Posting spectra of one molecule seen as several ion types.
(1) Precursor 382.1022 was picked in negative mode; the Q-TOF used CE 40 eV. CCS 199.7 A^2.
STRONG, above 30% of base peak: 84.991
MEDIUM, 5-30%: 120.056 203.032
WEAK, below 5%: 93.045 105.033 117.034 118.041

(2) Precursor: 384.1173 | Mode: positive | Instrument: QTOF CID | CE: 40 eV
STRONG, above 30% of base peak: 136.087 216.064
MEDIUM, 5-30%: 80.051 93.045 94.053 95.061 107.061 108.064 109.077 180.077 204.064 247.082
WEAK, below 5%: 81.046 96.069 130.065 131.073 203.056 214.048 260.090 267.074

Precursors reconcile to 383.1095 from 382.1022 as [M-H]-; 383.1100 from 384.1173 as [M+H]+.
1. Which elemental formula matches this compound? C17H16F3N3O4
2. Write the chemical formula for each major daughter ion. from the [M+H]+ precursor, 247.082 C11H12F3NO2+, 216.064 C10H9F3NO+, 214.048 C10H7F3NO+, 204.064 C9H9F3NO+, 136.087 C7H10N3+
3. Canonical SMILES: O=C(O)c1cnc(CN2CCOC(c3cccc(OC(F)(F)F)c3)C2)cn1
